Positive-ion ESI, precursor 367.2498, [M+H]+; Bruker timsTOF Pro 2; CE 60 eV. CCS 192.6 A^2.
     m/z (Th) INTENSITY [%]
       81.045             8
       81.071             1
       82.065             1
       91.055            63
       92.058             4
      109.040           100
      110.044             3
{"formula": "C22H30N4O", "smiles": "Cc1nc(C(=O)N2CC(C)(C)C2C2CCN(Cc3ccccc3)CC2)c[nH]1"}
